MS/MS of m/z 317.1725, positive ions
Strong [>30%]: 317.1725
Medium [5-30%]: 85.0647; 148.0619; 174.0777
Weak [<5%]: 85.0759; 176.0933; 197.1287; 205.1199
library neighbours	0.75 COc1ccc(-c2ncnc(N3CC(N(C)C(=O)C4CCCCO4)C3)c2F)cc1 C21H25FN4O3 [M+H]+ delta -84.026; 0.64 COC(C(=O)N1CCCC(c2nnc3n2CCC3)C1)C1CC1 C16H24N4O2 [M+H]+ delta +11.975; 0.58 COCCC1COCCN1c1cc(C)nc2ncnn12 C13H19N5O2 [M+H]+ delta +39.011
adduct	[M+H]+
neutral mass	316.1648
formula	C15H20N6O2
smiles	CN(C(=O)C1CCCCO1)C1CN(c2ccc3nncn3n2)C1
instrument	Orbitrap ID-X
collision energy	NCE 20%
